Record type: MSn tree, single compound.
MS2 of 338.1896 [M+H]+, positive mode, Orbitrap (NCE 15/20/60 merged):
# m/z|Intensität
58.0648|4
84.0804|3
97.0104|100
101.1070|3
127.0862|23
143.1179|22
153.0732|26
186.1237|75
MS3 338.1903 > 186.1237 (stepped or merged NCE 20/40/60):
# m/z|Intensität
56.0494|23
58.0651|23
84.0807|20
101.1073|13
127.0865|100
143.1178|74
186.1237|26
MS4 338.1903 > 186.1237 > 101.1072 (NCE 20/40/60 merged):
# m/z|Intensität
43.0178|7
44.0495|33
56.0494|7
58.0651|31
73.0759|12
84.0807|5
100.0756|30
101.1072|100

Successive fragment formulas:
C17H28N3O2S+ -(C9H12S)-> C8H16N3O2+ -(C3H3NO2)-> C5H13N2+
Formula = C17H27N3O2S
Smiles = CC(=O)N1CCCN(C(=O)NC(CC(C)C)c2cccs2)CC1
